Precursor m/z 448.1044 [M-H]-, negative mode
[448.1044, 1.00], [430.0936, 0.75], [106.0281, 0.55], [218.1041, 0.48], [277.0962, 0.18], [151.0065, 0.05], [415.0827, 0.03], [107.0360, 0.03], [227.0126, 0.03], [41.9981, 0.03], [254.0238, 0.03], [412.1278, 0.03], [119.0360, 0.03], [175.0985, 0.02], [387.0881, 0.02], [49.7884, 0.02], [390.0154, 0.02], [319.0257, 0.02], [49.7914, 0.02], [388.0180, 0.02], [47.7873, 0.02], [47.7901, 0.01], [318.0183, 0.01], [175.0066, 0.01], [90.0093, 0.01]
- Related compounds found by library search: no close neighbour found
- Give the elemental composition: C19H21Cl2N7O2
- Main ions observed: 430.0936 C19H18Cl2N7O-; 415.0827 C19H17Cl2N6O-; 107.0360 C4H3N4-; 106.0281 C4H2N4-; 41.9981 CNO-
- Which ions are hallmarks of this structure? 41.9981 = cyanate
- Predicted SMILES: O=C(CCCCCn1cc(Nc2ncc(Cl)c(Nc3ccc(Cl)cc3)n2)cn1)NO
- Give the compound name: JAK/HDAC-IN-1
- Instrument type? Orbitrap ID-X
- Energy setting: merged NCE 20/30/60
